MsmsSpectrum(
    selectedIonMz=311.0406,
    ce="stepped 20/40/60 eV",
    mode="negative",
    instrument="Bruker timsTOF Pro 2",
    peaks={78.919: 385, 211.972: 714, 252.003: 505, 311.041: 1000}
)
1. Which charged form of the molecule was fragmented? [M-H]-
2. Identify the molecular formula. C13H17BrN2O2
3. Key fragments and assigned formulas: 252.003 C11H11BrNO-, 211.972 C8H7BrNO-, 78.919 Br-
4. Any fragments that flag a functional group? 78.919 = bromide
5. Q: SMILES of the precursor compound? Cc1cc(Br)cc(C(=O)NC(C)(C)CC(N)=O)c1
